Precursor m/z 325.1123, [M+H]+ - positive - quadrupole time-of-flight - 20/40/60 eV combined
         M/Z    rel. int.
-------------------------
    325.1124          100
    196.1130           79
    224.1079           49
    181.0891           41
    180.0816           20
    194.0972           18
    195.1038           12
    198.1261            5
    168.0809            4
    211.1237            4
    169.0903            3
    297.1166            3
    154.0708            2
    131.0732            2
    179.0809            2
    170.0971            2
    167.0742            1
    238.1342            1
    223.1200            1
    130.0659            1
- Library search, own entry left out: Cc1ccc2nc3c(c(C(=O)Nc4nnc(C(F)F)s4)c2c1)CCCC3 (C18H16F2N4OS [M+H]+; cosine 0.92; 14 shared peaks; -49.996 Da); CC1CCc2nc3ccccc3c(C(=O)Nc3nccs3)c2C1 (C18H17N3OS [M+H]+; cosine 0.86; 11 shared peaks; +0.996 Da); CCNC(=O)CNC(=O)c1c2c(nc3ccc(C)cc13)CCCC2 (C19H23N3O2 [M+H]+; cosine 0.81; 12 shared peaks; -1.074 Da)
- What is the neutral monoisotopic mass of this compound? 324.1045
- Proposed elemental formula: C17H16N4OS
- Formula, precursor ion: C17H17N4OS+
- For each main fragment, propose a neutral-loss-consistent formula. 224.1079 C15H14NO+, 196.1130 C14H14N+, 181.0891 C13H11N+
- Substructure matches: amide; benzene ring; pyridine
- Translate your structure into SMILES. Cc1ccc2nc3c(c(C(=O)Nc4nncs4)c2c1)CCCC3
